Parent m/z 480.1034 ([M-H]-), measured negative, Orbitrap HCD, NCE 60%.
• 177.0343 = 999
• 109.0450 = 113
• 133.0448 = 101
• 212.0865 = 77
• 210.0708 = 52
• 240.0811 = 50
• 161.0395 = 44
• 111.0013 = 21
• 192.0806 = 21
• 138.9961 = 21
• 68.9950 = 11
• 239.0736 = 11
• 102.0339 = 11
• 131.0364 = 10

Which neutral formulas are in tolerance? C24H20FN3O5S (-0.2 ppm), C15H29ClFN3O7S2 (-2.6 ppm), C14H21FN7O9P (-3.3 ppm); 185 CHNOPSFCl formulas within 5 ppm. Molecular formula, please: C24H20FN3O5S. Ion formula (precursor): C24H19FN3O5S-. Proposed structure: CCOC(=O)c1sc(N2C(=O)C(=O)C(=C(O)c3ccc(C)c(F)c3)C2c2cccnc2)nc1C.
